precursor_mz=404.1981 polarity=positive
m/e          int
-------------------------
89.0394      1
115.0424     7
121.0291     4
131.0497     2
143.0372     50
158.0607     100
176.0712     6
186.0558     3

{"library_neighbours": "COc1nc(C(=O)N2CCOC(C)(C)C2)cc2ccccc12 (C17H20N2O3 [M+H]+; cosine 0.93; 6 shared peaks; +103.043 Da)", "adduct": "[M+H]+", "formula": "C24H25N3O3", "fragments": "158.0607 C10H8NO+; 143.0372 C9H5NO+; 115.0424 C8H5N+", "groups": "amide, methoxy, benzene ring, pyridine", "smiles": "COc1nc(C(=O)Nc2ccc(C(=O)N3CCCCCC3)cc2)cc2ccccc12", "instrument": "Bruker timsTOF Pro 2", "collision_energy": "60 eV", "ccs": "209.3"}
